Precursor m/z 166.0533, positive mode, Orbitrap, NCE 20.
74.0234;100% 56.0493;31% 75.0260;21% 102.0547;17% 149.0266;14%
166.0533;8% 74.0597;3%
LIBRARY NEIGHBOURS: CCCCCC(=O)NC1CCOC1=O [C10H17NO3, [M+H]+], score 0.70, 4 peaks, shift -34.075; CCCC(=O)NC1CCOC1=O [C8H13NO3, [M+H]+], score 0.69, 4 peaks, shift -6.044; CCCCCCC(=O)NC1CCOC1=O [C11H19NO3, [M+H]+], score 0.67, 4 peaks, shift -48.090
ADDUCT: [M+H]+
NEUTRAL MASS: 165.0460
FORMULA: C5H11NO3S
CLASS: Amino acids, peptides, and analogues
NP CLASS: Amino acids and Peptides; Small peptides
SMILES: C[S+]([O-])CCC(N)C(=O)O
